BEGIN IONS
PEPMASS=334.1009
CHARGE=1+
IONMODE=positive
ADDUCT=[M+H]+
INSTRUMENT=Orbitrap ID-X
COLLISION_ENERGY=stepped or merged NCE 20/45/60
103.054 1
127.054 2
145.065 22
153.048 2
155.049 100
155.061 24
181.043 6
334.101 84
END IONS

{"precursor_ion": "C19H16N3OS+", "fragments": "155.049 C11H7O+", "formula": "C19H15N3OS", "groups": "amide, benzene ring, pyridine, thiazole", "smiles": "Cc1cc(C)c2sc(NC(=O)c3ccc4ccccc4c3)nc2n1"}
